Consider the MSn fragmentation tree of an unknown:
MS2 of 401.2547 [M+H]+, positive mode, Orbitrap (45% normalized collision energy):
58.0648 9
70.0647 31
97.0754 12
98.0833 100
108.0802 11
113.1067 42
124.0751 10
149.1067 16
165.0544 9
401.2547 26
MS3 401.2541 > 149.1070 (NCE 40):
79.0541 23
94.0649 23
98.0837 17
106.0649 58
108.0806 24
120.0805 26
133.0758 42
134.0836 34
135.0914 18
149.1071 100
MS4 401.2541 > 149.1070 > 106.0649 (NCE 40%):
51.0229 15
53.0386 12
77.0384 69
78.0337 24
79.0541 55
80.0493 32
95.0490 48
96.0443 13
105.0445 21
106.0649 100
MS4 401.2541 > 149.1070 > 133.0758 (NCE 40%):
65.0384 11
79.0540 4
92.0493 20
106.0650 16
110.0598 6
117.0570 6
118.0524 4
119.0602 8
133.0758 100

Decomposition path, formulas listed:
C22H33N4O3+ -(C13H20N2O3)-> C9H13N2+ -(C2H5N)-> C7H8N+
C22H33N4O3+ -(C13H20N2O3)-> C9H13N2+ -(CH4)-> C8H9N2+
1. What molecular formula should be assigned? C22H32N4O3
2. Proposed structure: C(#CCOC1CCN(C(=O)c2noc3c2CCCC3)CC1)CN1CCN(C)CC1
